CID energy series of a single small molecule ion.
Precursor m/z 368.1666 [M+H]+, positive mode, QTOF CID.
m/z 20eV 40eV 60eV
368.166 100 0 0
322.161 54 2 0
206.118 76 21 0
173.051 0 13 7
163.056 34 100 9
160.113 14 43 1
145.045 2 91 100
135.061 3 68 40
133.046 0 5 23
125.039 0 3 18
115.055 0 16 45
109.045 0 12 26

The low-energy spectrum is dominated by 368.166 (C22H23FNO3+), the high-energy spectrum by 145.045 (C10H6F+).
Fragments: 322.161 C21H21FNO+, 163.056 C10H8FO+, 160.113 C11H14N+, 145.045 C10H6F+, 135.061 C9H8F+, 133.046 C9H6F+, 125.039 C10H5+, 115.055 C9H7+
Formula: C22H22FNO3
Smiles: c1ccc(C2(C(=O)O)CCN(C(=O)C3CC3c3ccc(F)cc3)CC2)cc1
